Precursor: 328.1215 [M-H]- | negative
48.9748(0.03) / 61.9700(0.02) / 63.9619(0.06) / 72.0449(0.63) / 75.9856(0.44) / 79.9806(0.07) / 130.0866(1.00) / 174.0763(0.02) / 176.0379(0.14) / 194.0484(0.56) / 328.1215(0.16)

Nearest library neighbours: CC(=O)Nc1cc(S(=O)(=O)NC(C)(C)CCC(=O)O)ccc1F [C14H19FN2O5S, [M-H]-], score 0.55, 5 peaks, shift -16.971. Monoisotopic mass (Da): 329.1297. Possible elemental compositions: C12H21F2NO7 (+0.5 ppm), C8H18ClF2N9O (-1.0 ppm), C15H23NO5S (-2.8 ppm); 21 CHNOPSFCl formulas within 5 ppm. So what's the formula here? C15H23NO5S. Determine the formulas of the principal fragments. 194.0484 C6H12NO4S-; 176.0379 C6H10NO3S-; 130.0866 C6H12NO2-; 75.9856 CH2NOS-; 72.0449 C3H6NO-. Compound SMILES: COc1ccc(CCS(=O)(=O)NCC2(O)CCOCC2)cc1. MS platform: Orbitrap ID-X. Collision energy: stepped or merged NCE 20/30/60.
